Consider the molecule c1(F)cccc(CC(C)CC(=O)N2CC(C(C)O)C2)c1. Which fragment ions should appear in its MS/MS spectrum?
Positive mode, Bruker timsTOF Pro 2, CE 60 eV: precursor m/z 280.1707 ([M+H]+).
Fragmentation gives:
	83.0294 = 15
	103.0546 = 2 "C8H7+"
	109.0451 = 100 "C7H6F+"
	146.0533 = 7 "C10H7F+"
